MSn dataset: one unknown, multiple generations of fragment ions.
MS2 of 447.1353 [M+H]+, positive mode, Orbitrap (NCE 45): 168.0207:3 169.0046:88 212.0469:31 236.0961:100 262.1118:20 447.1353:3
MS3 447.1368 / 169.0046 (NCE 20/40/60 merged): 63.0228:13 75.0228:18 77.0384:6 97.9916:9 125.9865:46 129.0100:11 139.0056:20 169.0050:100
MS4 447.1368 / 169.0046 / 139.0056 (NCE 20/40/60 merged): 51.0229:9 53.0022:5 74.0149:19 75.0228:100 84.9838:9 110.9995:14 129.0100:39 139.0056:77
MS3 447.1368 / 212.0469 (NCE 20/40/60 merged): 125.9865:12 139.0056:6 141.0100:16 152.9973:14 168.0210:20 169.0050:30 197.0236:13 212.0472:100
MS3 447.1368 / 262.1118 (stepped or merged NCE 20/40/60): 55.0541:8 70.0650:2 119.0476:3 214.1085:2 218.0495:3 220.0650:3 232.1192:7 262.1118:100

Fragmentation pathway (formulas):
C20H24ClN6O2S+, minus C12H18N6S gives C8H6ClO2+
C20H24ClN6O2S+, minus C10H13N5S gives C10H11ClNO2+
C20H24ClN6O2S+, minus C8H8ClNO2 gives C12H16N5S+
Determine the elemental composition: C20H23ClN6O2S. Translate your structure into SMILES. COc1ccc(Cl)cc1C(=O)NCCn1ncc2c(N3CCCC3)nc(SC)nc21.
